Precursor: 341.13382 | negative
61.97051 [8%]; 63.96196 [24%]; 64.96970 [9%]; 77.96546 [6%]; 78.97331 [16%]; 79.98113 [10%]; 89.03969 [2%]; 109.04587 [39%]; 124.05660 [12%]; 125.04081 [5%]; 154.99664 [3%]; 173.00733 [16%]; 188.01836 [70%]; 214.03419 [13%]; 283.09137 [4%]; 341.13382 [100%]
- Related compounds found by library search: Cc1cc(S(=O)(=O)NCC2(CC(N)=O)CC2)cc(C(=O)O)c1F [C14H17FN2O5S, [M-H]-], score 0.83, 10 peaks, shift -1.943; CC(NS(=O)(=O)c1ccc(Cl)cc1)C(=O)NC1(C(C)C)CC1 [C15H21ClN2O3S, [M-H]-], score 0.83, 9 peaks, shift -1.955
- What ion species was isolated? [M-H]-
- Determine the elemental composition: C16H23FN2O3S
- Structural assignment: C1COCCC1N1CCC(NS(=O)(=O)c2ccc(F)cc2C)C1
- Instrument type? Orbitrap ID-X, MSn scans merged into one pseudo-MS2
- Collision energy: stepped or merged NCE 20/40/60
